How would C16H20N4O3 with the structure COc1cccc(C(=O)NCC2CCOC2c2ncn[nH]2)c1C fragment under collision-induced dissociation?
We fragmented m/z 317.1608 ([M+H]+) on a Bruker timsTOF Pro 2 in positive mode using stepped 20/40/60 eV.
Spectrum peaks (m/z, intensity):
m/z & height \\
317.1614 & 29 \\
152.0825 & 8 \\
149.0603 & 100 \\
140.0824 & 4 \\
121.0652 & 3 \\
93.0706 & 5 \\
91.0546 & 40 \\
77.0391 & 5 \\
Ion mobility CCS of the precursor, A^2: 175.4
